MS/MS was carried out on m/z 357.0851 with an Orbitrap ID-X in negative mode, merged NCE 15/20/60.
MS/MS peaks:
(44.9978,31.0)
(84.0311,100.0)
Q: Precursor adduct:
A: [M+Cl]-
Q: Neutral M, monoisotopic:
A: 322.1154
Q: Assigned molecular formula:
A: C14H13F3N6
Q: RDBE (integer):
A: 10
Q: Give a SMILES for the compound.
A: FC(F)(F)c1nnc2ccc(N(C)CCc3ccncc3)nn12
